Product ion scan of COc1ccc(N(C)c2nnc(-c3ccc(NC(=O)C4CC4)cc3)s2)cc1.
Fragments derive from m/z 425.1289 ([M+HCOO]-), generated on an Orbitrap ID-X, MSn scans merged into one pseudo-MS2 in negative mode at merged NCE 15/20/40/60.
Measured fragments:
x 44.9977 h 0.20
x 57.9755 h 0.88
x 71.9787 h 0.03
x 117.0459 h 0.43
x 118.0299 h 0.02
x 132.0328 h 0.38
x 147.0563 h 0.15
x 185.0718 h 0.85
x 276.0651 h 0.10
x 291.0885 h 0.14
x 296.0734 h 0.14
x 308.0371 h 0.05
x 323.0605 h 0.92
x 363.0918 h 0.04
x 364.0997 h 0.33
x 379.1233 h 1.00
